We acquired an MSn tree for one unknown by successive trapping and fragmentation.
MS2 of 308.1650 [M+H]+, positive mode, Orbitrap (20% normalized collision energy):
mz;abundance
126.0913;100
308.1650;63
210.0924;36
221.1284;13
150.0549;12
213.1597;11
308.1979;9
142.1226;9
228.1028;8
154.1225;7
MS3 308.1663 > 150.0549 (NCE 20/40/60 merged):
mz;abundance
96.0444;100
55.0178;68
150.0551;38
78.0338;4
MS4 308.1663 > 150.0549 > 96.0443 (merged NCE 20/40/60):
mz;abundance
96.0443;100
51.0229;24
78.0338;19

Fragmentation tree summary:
C17H23FNO3+ -(C9H15FO)-> C8H8NO2+ -(C3H2O)-> C5H6NO+
Q: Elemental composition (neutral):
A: C17H22FNO3
Q: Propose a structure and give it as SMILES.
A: Cc1ccc(F)c(OCC(=O)N2CCOC3CCCCC32)c1
